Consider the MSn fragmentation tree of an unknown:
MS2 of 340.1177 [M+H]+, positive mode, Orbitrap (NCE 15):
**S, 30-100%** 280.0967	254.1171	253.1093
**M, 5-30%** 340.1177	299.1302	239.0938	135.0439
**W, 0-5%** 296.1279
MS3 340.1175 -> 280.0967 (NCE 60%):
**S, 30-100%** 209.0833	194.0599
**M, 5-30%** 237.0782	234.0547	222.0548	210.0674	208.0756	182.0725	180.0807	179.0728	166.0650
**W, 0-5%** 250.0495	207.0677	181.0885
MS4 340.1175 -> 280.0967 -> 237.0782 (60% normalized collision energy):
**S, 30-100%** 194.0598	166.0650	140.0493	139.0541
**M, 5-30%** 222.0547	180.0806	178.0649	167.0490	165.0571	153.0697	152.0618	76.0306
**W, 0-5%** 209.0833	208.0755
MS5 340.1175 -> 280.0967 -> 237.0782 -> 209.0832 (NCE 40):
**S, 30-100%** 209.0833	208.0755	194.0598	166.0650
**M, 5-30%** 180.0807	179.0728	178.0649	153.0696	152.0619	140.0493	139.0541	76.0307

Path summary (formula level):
C19H18NO5+ -(C2H4O2)-> C17H14NO3+ -(C2H3O)-> C15H11NO2+ -(CO)-> C14H11NO+
1. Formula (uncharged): C19H17NO5
2. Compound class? Phenol ethers / Anisoles
3. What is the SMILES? COc1ccc(-c2noc(CC(=O)O)c2-c2ccc(OC)cc2)cc1
4. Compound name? mofezolac
